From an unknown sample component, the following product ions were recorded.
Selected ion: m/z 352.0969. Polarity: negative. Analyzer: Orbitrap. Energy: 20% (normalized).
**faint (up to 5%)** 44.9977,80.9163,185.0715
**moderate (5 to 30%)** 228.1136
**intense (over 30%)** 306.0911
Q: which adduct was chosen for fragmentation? [M+HCOO]-
Neutral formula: C14H17N3O3S
Substructures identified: amide, sulfonamide, benzene ring, indole, piperazine
Candidate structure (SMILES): CS(=O)(=O)N1CCN(C(=O)c2cccc3cc[nH]c23)CC1
